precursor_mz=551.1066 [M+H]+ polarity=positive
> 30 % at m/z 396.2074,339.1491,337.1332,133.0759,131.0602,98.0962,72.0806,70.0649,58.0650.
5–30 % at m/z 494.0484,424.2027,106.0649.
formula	C25H23IN6O
precursor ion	C25H24IN6O+
fragments	396.2074 C24H24N6+; 70.0649 C4H8N+; 58.0650 C3H8N+
smiles	CN1CCN(c2ccc3nc(-c4ccc5nc(-c6ccc(O)c(I)c6)[nH]c5c4)[nH]c3c2)CC1
instrument	Orbitrap ID-X
collision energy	60% (normalized)
